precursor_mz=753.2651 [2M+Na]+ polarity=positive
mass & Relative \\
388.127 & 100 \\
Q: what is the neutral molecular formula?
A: C20H19N3O4
Q: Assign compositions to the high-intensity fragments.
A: 388.127 C20H19N3NaO4+
Q: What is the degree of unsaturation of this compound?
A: 13
Q: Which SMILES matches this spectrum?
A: C(CC(=O)NCc1ccc2c(c1)OCO2)Cc1nc(-c2ccccc2)no1
Q: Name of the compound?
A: N-[(1,3-dioxaindan-5-yl)methyl]-4-(3-phenyl-1,2,4-oxadiazol-5-yl)butanamide
Q: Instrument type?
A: Bruker timsTOF Pro 2
Q: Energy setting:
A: stepped 20/40/60 eV
Q: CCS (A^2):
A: 257.6
